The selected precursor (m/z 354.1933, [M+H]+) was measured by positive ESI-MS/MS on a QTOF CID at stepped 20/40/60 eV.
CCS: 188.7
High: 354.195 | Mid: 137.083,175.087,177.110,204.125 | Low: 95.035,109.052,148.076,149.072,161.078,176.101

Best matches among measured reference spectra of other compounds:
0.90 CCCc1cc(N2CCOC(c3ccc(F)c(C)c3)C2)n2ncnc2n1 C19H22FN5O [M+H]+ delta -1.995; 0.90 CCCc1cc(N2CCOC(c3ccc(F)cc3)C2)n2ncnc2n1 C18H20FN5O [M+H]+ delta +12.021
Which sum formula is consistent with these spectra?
C19H23N5O2
Identify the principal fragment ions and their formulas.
204.125 C10H14N5+; 148.076 C9H10NO+
Detected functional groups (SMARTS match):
methoxy, benzene ring, morpholine, pyrimidine
Give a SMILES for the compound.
CCCc1cc(N2CCOC(c3cccc(OC)c3)C2)n2ncnc2n1
Record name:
2-(3-methoxyphenyl)-4-{5-propyl-[1,2,4]triazolo[1,5-a]pyrimidin-7-yl}morpholine
